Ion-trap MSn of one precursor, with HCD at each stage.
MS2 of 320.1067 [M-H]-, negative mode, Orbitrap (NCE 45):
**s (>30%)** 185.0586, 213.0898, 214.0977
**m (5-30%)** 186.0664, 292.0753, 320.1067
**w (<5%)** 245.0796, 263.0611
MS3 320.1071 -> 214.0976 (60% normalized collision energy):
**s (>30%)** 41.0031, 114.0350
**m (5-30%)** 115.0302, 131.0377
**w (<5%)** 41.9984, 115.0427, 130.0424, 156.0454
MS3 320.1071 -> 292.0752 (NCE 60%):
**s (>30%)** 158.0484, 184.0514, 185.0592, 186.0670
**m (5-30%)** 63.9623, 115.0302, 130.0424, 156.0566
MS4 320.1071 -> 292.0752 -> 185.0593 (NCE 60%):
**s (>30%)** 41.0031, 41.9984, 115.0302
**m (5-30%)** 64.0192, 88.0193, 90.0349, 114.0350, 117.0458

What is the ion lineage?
C15H18N3O3S- -(C3H6O2S)-> C12H12N3O-
C15H18N3O3S- -(C2H4)-> C13H14N3O3S- -(C3H7O2S)-> C10H7N3O-
Formula: C15H19N3O3S. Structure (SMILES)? CCCS(=O)(=O)Nc1cccc(-c2ccc(OCC)nn2)c1.
